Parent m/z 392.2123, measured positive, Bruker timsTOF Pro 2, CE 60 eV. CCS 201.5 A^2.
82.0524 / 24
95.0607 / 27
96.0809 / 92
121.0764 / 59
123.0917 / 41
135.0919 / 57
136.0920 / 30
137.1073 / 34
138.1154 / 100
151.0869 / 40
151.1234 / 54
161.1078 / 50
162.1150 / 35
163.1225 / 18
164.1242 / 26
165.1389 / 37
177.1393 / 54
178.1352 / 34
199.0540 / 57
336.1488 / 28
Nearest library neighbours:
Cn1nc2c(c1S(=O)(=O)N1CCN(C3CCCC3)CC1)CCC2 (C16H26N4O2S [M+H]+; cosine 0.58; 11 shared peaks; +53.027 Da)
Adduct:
[M+H]+
If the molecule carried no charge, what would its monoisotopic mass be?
391.2042
Give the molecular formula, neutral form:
C19H29N5O2S
For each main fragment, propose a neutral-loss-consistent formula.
177.1393 C11H17N2+, 165.1389 C10H17N2+, 161.1078 C10H13N2+, 151.1234 C9H15N2+, 138.1154 C8H14N2+, 135.0919 C8H11N2+, 123.0917 C7H11N2+, 121.0764 C7H9N2+
What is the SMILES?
CC1CCCc2nc(S(=O)(=O)NC3CCc4nc(C(C)(C)C)cn4C3)cn21
